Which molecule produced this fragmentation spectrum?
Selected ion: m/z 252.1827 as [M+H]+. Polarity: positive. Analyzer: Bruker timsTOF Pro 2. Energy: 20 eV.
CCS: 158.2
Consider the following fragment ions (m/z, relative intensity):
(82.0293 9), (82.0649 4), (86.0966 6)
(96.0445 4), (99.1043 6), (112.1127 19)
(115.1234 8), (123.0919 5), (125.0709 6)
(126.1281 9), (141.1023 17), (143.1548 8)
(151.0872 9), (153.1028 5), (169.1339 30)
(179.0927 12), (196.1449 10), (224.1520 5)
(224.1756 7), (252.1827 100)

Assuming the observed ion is [M+H]+, M is 252.1827 - 1.0073 = 251.1754 Da.
With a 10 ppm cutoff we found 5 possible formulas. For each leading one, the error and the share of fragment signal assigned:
C9H22FN5O2 -1.3 ppm, 43%
C12H21N5O +3.2 ppm, 100%
C10H26N3O2P -3.3 ppm, 34%
C11H26ClN3O -4.0 ppm, 18%
C11H25NO5 +8.6 ppm, 16%
Taking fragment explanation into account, C12H21N5O ranks highest (+3.2 ppm; RDBE 5).
Explained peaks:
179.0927 C8H11N4O+, loss of diethylamine (C4H11N)
169.1339 C9H17N2O+, loss of C3H5N3
141.1023 C7H13N2O+, loss of C5H9N3
112.1127 C7H14N+, loss of C5H8N4O
82.0293 C4H4NO+, loss of C8H18N4
Fragment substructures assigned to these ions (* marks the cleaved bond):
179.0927 *C1CCN(C(=O)c2cnnn2C)C1
169.1339 *C(=O)N1CCC(N(CC)CC)C1
Best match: CCN(CC)C1CCN(C(=O)c2cnnn2C)C1 [C12H21N5O]
